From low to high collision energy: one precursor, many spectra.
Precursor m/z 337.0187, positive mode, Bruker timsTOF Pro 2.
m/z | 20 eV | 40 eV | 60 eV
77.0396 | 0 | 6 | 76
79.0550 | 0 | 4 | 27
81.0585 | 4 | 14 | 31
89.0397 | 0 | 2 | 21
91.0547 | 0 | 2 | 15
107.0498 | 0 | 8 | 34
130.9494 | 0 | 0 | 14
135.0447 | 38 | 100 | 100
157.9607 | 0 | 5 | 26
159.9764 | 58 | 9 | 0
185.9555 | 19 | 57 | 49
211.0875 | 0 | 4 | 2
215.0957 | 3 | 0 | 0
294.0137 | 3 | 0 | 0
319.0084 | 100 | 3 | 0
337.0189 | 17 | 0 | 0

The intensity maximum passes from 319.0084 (C14H12BrN2O2+) at low energy to 135.0447 (C8H7O2+) at high energy.
- Precursor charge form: [M+H]+
- Top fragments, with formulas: 319.0084 C14H12BrN2O2+, 185.9555 C6H5BrNO+, 159.9764 C5H7BrN+, 157.9607 C5H5BrN+, 135.0447 C8H7O2+, 107.0498 C7H7O+, 91.0547 C7H7+, 89.0397 C7H5+
- Which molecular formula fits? C14H13BrN2O3
- Putative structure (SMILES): Cn1cc(Br)cc1C(=O)NCc1cccc(C(=O)O)c1
